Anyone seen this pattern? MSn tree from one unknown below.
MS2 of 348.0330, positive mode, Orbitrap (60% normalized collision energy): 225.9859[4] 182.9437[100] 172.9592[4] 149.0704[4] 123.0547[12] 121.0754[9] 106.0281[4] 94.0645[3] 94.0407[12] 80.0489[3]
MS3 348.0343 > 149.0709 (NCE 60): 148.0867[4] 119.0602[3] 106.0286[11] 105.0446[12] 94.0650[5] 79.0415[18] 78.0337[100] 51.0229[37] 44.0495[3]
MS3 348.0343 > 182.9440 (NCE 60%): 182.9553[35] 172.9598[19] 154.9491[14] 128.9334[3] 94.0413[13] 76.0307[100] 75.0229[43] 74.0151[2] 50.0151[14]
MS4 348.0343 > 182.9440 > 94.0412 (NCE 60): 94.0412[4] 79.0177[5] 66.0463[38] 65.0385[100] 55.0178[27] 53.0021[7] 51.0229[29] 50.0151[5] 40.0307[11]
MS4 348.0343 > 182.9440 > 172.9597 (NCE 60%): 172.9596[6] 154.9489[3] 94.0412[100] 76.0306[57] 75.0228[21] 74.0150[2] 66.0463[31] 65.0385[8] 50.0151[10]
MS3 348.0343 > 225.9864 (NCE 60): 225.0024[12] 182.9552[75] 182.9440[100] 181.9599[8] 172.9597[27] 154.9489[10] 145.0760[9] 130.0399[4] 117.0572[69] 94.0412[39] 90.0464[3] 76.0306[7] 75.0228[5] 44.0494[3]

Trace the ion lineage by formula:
C15H15BrN3O2+ -(C7H6BrNO)-> C8H9N2O+
C15H15BrN3O2+ -(C8H11N3O)-> C7H4BrO+
C15H15BrN3O2+ -(C6H6N2O)-> C9H9BrNO+
1. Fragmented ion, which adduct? [M+H]+
2. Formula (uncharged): C15H14BrN3O2
3. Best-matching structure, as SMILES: O=C(NCCNC(=O)c1ccccc1Br)c1ccncc1
